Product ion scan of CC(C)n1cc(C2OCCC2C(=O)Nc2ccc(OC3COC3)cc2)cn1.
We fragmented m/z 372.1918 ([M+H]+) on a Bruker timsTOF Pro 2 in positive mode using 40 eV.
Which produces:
* 81.0456 <118> [C4H5N2+]
* 94.0661 <245> [C6H8N+]
* 109.0771 <55> [C6H9N2+]
* 119.0613 <59> [C7H7N2+]
* 121.0768 <1000> [C7H9N2+]
* 122.0608 <71> [C7H8NO+]
* 136.0764 <51> [C8H10NO+]
* 139.0873 <962> [C7H11N2O+]
* 148.0404 <88> [C8H6NO2+]
* 164.0716 <220> [C9H10NO2+]
* 181.1344 <53> [C10H17N2O+]
* 188.0727 <57> [C11H10NO2+]
* 214.0928 <63>
* 244.1063 <337>
* 312.1354 <98> [C17H18N3O3+]
* 330.1457 <80> [C17H20N3O4+]
CCS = 198.0
